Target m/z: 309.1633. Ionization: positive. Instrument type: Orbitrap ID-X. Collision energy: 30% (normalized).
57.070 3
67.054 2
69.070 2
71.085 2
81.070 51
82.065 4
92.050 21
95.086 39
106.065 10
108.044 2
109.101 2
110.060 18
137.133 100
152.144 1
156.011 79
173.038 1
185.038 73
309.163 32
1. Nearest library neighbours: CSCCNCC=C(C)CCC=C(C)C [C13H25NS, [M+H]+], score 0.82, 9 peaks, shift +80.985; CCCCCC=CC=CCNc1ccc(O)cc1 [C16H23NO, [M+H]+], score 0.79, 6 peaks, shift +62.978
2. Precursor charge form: [M+H]+
3. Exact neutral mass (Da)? 308.1558
4. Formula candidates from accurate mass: C14H18F2N6 (-0.3 ppm), C16H24N2O2S (+0.6 ppm), C13H25FN2O3S (-3.1 ppm), C11H19F3N6O (-4.0 ppm), C13H22F6O (-4.7 ppm); 13 CHNOPSFCl formulas within 5 ppm
5. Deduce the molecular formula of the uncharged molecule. C16H24N2O2S
6. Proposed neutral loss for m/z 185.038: C9H16
7. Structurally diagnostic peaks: 57.070 = butyl cation
8. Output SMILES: CC1(C)CC2CC(C)(CN2S(=O)(=O)c2cccc(N)c2)C1
